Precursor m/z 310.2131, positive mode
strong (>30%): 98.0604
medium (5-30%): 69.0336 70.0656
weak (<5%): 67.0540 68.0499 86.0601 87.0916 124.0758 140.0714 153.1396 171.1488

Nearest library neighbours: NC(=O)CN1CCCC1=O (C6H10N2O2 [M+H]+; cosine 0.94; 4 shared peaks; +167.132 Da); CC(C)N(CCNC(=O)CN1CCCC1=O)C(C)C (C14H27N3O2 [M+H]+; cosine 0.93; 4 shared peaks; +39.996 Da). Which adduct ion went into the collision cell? [M+H]+. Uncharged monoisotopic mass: 309.2052. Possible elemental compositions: C16H27N3O3 (+1.9 ppm), C14H29F2N3S (+2.6 ppm), C9H24FN9O2 (+6.9 ppm), C16H27F4N (-6.9 ppm), C11H25F2N7O (-9.8 ppm); 15 CHNOPSFCl formulas within 10 ppm. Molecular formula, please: C16H27N3O3. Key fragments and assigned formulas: 98.0604 C5H8NO+, 70.0656 C4H8N+, 69.0336 C4H5O+. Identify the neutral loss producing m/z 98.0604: C11H20N2O2. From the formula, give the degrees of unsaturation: 5. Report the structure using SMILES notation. O=C1CCCN1CCC(=O)N1CCN(C2CCCC2O)CC1. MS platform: Bruker timsTOF Pro 2. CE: 60 eV. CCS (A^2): 167.8.
